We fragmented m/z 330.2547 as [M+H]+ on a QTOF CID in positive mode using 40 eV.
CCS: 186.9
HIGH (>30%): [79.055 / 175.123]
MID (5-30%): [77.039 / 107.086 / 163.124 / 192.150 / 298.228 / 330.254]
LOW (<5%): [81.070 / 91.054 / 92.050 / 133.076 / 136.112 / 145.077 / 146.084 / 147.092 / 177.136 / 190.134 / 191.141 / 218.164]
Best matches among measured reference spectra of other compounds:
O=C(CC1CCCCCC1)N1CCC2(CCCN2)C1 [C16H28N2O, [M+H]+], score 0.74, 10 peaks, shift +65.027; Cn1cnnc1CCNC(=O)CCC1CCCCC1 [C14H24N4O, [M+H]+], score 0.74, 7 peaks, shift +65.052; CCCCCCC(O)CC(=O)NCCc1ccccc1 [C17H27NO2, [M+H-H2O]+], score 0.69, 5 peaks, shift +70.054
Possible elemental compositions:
C17H32FN3O2 (-1.3 ppm), C20H31N3O (+2.2 ppm), C18H36NO2P (-2.9 ppm), C19H36ClNO (-3.4 ppm); 8 CHNOPSFCl formulas within 10 ppm
Which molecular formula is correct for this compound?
C20H31N3O
Functional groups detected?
methoxy, secondary amine, pyridine, piperidine
Propose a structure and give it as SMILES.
COC1CC2CC(NCc3ccc(N4CCCCC4)nc3)CC2C1
